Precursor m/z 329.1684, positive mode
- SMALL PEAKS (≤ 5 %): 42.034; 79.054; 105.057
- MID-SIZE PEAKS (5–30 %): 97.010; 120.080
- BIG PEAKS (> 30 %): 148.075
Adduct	[M+H]+
Candidate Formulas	C19H24N2OS (+0.6 ppm), C11H28N4O3S2 (+2.6 ppm), C16H22F6 (-4.4 ppm), C10H25ClN6O4 (-4.4 ppm); 22 CHNOPSFCl formulas within 5 ppm
Formula	C19H24N2OS
Fragments	148.075 C9H10NO+; 120.080 C8H10N+; 97.010 C5H5S+
Smiles	C(NC(=O)c1ccc(N(C)C)cc1)C1(c2cccs2)CCCC1
Instrument	Orbitrap ID-X
Collision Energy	NCE 60%
